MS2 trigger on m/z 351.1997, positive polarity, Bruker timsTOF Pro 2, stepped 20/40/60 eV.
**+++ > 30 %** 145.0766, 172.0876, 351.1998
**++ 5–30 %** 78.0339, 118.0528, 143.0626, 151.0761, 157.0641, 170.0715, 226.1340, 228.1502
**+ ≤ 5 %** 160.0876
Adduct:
[M+H]+
Monoisotopic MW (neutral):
350.1918
Q: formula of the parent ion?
C18H25F2N4O+
MS2 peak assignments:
226.1340 C14H16N3+; 170.0715 C10H8N3+; 145.0766 C9H9N2+; 118.0528 C7H6N2+; 78.0339 C5H4N+
The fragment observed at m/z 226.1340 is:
C14H16N3+
To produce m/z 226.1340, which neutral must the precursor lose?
C4H9F2NO
Molecular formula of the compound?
C18H24F2N4O
How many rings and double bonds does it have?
8
What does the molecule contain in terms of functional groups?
tertiary amine; pyridine; pyrazole
SMILES:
c1cccc(-n2ncc3c2CC(C)(C)CN(CCOCC(F)F)C3)n1
